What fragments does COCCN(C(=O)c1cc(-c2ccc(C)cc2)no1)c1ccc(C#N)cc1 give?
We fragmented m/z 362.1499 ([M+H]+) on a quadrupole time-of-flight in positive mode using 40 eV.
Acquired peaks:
91.055 0.20 <C7H7+>; 103.055 0.04; 104.050 0.03 <C7H6N+>; 118.066 0.03 <C8H8N+>; 128.050 0.05 <C9H6N+>; 130.066 0.40 <C9H8N+>; 143.061 0.07 <C9H7N2+>; 145.076 0.63 <C9H9N2+>; 158.060 1.00 <C10H8NO+>; 173.072 0.49 <C10H9N2O+>
Ion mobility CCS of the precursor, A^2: 195.8
